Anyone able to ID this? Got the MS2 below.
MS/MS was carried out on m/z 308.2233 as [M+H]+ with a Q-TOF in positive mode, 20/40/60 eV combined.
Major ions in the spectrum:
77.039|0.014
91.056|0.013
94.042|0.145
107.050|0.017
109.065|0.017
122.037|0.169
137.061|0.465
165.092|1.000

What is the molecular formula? C18H29NO3. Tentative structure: c1cc(CNCC2CCOC2C(C)C)cc(OCC)c1OC.
